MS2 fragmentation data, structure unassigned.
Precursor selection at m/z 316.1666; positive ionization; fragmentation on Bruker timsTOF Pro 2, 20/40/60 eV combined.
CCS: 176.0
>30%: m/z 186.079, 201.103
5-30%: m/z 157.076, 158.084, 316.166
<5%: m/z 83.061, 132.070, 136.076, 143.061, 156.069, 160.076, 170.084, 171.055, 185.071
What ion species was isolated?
[M+H]+
What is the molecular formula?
C17H21N3O3
SMILES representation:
COc1cccc(C(NC(=O)C2CCCO2)c2nccn2C)c1
